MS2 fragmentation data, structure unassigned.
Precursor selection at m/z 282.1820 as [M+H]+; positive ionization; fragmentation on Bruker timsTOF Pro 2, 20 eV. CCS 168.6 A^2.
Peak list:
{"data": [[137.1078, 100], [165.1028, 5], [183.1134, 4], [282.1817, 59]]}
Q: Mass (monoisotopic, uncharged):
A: 281.1739
Q: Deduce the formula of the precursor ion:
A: C14H24N3O3+
Q: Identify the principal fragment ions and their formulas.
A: 165.1028 C9H13N2O+, 137.1078 C8H13N2+
Q: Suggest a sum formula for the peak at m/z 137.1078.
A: C8H13N2+
Q: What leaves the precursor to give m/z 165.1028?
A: C5H11NO2
Q: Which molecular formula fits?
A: C14H23N3O3
Q: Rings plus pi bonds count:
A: 5
Q: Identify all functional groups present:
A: carboxylic acid; amide; pyrazole
Q: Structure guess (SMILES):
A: Cc1nn(C)c(C)c1C(C)C(=O)NCC(C)CC(=O)O
Q: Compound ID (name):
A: 3-methyl-4-[2-(1,3,5-trimethyl-1H-pyrazol-4-yl)propanamido]butanoic acid
